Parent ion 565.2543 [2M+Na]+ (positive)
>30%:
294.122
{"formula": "C15H17N3O2", "precursor_ion": "C30H34N6NaO4+", "fragments": "294.122 C15H17N3NaO2+", "instrument": "Bruker timsTOF Pro 2", "collision_energy": "20/40/60 eV combined", "ccs": "224.3"}
